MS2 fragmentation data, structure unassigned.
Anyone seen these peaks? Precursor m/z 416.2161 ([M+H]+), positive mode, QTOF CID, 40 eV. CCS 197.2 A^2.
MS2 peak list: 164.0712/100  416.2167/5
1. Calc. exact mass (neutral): 415.2083
2. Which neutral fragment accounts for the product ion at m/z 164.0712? C11H19F3N2O
3. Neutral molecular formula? C20H28F3N3O3
4. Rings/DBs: 7
5. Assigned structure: CCc1cc(C(=O)N(CC(=O)NC)CC2CCC(C(F)(F)F)CC2)cn(C)c1=O
